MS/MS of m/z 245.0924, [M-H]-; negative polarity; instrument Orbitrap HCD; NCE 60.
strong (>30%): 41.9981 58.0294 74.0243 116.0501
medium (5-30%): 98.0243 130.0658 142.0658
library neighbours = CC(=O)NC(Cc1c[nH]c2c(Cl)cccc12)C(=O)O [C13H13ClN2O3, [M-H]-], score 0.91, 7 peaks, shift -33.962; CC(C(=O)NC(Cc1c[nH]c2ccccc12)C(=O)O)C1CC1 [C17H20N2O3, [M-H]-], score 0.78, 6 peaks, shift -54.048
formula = C13H14N2O3
precursor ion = C13H13N2O3-
fragments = 116.0501 C8H6N-; 98.0243 C4H4NO2-; 74.0243 C2H4NO2-; 58.0294 C2H4NO-; 41.9981 CNO-
class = Organic acids and derivatives > Carboxylic acids and derivatives > Amino acids, peptides, and analogues
name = N-Acetyl-L-tryptophan
smiles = CC(=O)NC(Cc1c[nH]c2ccccc12)C(=O)O
